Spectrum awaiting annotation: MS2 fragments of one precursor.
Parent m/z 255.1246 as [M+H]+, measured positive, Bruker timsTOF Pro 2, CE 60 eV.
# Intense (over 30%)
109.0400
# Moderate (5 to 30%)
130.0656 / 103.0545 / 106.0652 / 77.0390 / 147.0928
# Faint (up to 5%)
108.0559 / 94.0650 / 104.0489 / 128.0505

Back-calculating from [M+H]+, 255.1246 - 1.0073 yields a neutral mass of 254.1173 Da.
Mass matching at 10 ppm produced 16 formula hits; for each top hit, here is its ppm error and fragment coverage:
C6H16ClFN8 +1.1 ppm, 87%
C14H14N4O +2.2 ppm, 96%
C11H15FN4O2 -2.3 ppm, 99%
C12H19N2O2P -4.3 ppm, 95%
Tie-break: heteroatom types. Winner C14H14N4O (+2.2 ppm, RDBE 10); runner-up C11H15FN4O2 needs more element kinds.
Assign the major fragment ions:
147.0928 C9H11N2+, loss of C5H4N2O
103.0545 C8H7+, loss of C6H8N4O
77.0390 C6H5+, loss of C8H10N4O; phenyl
Correct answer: Cc1cc(-c2nc(CCc3ccccc3)no2)n[nH]1 with formula C14H14N4O
